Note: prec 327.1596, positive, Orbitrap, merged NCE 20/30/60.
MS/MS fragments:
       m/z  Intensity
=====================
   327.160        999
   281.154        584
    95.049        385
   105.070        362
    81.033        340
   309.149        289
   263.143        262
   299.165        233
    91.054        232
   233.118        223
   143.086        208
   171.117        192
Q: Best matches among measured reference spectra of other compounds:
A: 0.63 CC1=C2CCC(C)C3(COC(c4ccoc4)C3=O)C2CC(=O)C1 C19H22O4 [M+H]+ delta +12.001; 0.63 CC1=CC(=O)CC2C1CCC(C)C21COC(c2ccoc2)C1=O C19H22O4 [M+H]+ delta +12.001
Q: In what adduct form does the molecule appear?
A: [M+H-2H2O]+
Q: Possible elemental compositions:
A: C21H30OS2 (-1.0 ppm), C20H26O6 (+1.4 ppm), C13H24ClFN8O (-3.1 ppm); 34 CHNOPSFCl formulas within 5 ppm
Q: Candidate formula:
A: C20H26O6
Q: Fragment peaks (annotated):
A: 309.149 C20H21O3+, 299.165 C19H23O3+, 281.154 C19H21O2+, 263.143 C19H19O+, 105.070 C8H9+, 95.049 C6H7O+, 91.054 C7H7+, 81.033 C5H5O+
Q: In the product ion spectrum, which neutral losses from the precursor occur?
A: H2O (water) to 309.149; CO (carbon monoxide) to 299.165; CH2O2 (formic acid (or H2O + CO)) to 281.154
Q: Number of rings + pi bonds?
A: 8
Q: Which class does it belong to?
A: Prenol lipids / Terpene lactones
Q: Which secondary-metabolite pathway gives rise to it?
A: Terpenoids; Diterpenoids
Q: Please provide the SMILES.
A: C12(CO)C(CO)=CCCC1C1(CC(c3ccoc3)OC1=O)C(C)CC2O
Q: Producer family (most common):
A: Lamiaceae
